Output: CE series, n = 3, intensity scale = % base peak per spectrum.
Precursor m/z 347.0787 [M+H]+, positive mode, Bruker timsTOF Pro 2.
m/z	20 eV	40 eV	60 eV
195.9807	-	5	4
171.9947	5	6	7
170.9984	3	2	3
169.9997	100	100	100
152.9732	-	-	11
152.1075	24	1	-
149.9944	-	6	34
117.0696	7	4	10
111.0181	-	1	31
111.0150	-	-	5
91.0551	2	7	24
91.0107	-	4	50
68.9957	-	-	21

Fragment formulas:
169.9997 C3H3F3N3S+; 152.9732 C3F3N2S+; 152.1075 C9H14NO+; 68.9957 CF3+
Best-fit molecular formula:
C13H13F3N4O2S
Identify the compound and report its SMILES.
O=C(Nc1nnc(C(F)(F)F)s1)NC(CO)Cc1ccccc1
